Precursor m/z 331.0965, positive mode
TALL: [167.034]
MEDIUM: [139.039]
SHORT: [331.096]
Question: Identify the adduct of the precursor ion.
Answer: [M+H]+
Question: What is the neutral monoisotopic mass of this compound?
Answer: 330.0886
Question: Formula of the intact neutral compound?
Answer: C13H18N2O6S
Question: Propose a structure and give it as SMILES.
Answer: C1CN(C(=O)COc2coc(C)cc2=O)CCN1S(C)(=O)=O
Question: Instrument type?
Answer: Orbitrap ID-X
Question: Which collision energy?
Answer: 20% (normalized)
